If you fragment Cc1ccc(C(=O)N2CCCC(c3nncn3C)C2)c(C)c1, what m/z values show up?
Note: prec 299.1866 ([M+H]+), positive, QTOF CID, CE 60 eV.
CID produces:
133.066:27[C9H9O+] 105.071:100[C8H9+] 103.055:31[C8H7+] 79.056:34 77.040:33[C6H5+]
Ion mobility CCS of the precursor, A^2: 171.5
